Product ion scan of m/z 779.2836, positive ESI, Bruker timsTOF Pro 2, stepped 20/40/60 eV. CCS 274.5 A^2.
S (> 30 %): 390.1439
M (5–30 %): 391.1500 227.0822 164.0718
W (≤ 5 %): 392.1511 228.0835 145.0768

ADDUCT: [2M+H]+
NEUTRAL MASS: 389.1376
FORMULA: C22H19N3O4
FRAGMENTS: 390.1439 C22H20N3O4+, 227.0822 C13H11N2O2+, 164.0718 C9H10NO2+
RDBE: 15
SMILES: O=C(Nc1cccc2ncccc12)C1CC(=O)N(c2ccc3c(c2)OCCO3)C1
